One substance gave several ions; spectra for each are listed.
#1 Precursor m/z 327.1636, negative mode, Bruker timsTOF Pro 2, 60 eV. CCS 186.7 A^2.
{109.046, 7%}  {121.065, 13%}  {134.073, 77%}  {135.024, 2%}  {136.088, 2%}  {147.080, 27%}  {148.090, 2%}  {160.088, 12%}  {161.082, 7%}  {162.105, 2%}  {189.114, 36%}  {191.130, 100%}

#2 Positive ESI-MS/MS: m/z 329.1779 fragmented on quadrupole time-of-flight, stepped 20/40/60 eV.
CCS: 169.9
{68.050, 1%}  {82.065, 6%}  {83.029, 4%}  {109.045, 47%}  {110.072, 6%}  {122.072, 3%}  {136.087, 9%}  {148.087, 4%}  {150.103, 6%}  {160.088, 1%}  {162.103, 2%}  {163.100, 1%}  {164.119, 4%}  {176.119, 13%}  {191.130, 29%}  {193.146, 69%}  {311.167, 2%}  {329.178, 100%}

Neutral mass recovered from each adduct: 328.1709 from 327.1636 as [M-H]-; 328.1706 from 329.1779 as [M+H]+.
1. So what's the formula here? C18H21FN4O
2. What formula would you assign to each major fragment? from the [M+H]+ precursor, 150.103 C8H12N3+, 136.087 C7H10N3+, 110.072 C5H8N3+, 109.045 C7H6F+, 82.065 C5H8N+
3. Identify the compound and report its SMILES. O=C(Cc1ccccc1F)N1CCC(c2n[nH]c(C3CC3)n2)CC1
4. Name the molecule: 1-[4-(5-cyclopropyl-1H-1,2,4-triazol-3-yl)piperidin-1-yl]-2-(2-fluorophenyl)ethan-1-one
